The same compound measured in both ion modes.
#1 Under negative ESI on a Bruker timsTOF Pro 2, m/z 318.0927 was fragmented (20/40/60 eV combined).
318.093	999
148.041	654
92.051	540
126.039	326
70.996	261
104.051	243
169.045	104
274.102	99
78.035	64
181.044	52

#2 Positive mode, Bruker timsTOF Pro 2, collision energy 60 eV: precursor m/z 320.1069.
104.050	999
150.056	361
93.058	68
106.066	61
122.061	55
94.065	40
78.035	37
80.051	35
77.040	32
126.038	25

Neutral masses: 319.1000 from 318.0927 as [M-H]-, 319.0996 from 320.1069 as [M+H]+.
Q: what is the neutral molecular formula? C15H17N3O3S. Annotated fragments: from the [M-H]- precursor, 169.045 C7H9N2OS-; 148.041 C8H6NO2-; 126.039 C6H8NS-; 104.051 C7H6N-; 92.051 C6H6N-. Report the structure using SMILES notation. CCc1nc(C)c(C(=O)NC(Cc2ccncc2)C(=O)O)s1.
